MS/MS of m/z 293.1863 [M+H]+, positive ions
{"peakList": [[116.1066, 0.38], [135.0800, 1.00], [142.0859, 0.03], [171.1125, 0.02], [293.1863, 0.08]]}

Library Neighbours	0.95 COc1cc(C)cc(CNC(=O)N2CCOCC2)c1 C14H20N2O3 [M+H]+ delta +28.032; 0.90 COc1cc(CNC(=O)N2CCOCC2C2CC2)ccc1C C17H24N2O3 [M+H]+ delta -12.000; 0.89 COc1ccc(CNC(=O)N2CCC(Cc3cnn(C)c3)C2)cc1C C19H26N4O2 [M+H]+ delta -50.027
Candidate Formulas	C16H24N2O3 (+1.1 ppm), C13H25FN2O4 (-2.8 ppm), C14H29O4P (-4.5 ppm); 7 CHNOPSFCl formulas within 5 ppm
Formula	C16H24N2O3
Smiles	CCOc1ccccc1CNC(=O)N1CCCOC(C)C1
Instrument	Orbitrap ID-X
Collision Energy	NCE 15%
